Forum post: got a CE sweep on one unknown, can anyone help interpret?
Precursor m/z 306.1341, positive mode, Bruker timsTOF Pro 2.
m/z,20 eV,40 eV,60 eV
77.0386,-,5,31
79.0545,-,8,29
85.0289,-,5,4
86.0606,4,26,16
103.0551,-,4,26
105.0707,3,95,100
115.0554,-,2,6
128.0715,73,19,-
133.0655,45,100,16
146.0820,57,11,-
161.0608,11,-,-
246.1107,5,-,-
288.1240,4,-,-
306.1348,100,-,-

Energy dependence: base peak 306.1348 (C16H20NO5+) at low CE -> 105.0707 (C8H9+) at high CE.
Adduct	[M+H]+
Fragments	161.0608 C10H9O2+, 146.0820 C6H12NO3+, 133.0655 C9H9O+, 128.0715 C6H10NO2+, 105.0707 C8H9+, 103.0551 C8H7+, 86.0606 C4H8NO+, 79.0545 C6H7+
Formula	C16H19NO5
Smiles	O=C(O)CC1CN(C(=O)C2COc3ccccc3C2)CCO1
